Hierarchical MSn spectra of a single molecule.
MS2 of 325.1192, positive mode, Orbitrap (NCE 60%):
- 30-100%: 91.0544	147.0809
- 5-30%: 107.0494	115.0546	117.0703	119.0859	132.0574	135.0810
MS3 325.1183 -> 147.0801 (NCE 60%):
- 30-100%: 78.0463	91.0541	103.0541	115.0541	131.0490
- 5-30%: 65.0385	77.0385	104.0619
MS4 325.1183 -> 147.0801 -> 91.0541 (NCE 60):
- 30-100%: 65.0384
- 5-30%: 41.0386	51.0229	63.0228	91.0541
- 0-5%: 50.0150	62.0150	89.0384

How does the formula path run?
C18H17N2O4+ -(C8H6N2O3)-> C10H11O+ -(C3H4O)-> C7H7+
Identify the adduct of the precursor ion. [M+H]+
Determine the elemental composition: C18H16N2O4
Which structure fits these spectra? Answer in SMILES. COc1ccc(C2(C(=O)Nc3cc(-c4ccco4)no3)CC2)cc1
Assigned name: N-[3-(FURAN-2-YL)-1,2-OXAZOL-5-YL]-1-(4-METHOXYPHENYL)CYCLOPROPANE-1-CARBOXAMIDE
